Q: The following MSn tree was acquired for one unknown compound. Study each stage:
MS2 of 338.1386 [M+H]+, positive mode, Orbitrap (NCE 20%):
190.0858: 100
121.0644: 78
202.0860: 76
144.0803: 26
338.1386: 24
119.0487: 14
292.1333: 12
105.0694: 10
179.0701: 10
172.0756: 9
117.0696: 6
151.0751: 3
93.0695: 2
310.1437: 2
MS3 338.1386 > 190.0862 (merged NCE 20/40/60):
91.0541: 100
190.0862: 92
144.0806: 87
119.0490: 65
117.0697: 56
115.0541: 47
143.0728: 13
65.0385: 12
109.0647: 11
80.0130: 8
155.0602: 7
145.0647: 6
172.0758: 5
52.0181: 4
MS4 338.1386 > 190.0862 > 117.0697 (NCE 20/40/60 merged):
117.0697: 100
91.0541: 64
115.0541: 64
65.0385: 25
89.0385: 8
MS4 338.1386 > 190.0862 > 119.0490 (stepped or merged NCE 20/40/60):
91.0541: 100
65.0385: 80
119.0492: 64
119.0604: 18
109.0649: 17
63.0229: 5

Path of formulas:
C20H20NO4+ -(C9H8O2)-> C11H12NO2+ -(C3H5NO)-> C8H7O+
Question: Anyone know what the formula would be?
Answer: C20H19NO4
Question: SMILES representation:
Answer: c1cc(-c2cc(COC(=O)COc3ccccc3C)no2)ccc1C
